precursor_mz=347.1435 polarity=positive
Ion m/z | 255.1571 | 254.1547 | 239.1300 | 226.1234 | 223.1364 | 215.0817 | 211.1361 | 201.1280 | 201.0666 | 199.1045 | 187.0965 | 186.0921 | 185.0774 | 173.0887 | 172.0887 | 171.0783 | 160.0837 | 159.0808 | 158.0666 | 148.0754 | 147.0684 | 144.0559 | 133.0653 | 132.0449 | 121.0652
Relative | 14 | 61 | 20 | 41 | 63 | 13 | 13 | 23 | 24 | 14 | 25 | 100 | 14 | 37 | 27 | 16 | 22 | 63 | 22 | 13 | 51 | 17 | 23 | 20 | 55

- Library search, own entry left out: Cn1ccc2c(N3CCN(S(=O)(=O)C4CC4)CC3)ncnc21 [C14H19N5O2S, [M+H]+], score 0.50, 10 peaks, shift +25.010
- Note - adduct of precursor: [M+H]+
- Monoisotopic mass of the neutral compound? 346.1351
- Formula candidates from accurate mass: C12H21F3N2O6 (+3.0 ppm), C18H22N2O3S (+3.2 ppm), C13H28FO5PS (-4.9 ppm), C13H23ClN6OS (+5.7 ppm), C12H27O9P (-8.8 ppm); 77 CHNOPSFCl formulas within 10 ppm
- Elemental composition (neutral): C18H22N2O3S
- MS2 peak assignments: 201.0666 C11H9N2O2+; 172.0887 C12H12O+; 159.0808 C11H11O+; 147.0684 C9H9NO+; 121.0652 C8H9O+
- Report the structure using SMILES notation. COc1ccc(C2(c3nc(CS(C)=O)no3)CC3(CCC3)C2)cc1
- Instrument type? Bruker timsTOF Pro 2
- Energy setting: 40 eV
- CCS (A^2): 181.6
